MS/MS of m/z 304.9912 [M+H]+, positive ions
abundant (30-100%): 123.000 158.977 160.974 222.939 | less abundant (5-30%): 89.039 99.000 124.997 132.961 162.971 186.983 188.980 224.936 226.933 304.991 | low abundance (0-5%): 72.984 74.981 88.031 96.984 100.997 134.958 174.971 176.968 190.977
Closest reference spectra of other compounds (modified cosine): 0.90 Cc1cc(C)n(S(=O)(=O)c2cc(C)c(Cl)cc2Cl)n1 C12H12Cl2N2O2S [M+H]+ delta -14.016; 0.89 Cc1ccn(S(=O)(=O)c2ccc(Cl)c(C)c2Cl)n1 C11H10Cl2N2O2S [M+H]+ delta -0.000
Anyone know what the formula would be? C11H10Cl2N2O2S
Which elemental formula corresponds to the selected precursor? C11H11Cl2N2O2S+
Annotate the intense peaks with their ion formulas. 222.939 C7H5Cl2O2S+; 158.977 C7H5Cl2+; 123.000 C7H4Cl+; 89.039 C7H5+
Tentative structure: Cc1ccn(S(=O)(=O)c2cc(Cl)c(Cl)cc2C)n1
Name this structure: 1-(4,5-dichloro-2-methylbenzenesulfonyl)-3-methyl-1H-pyrazole
Which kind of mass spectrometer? Bruker timsTOF Pro 2
Collision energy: stepped 20/40/60 eV
Collision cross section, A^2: 160.9
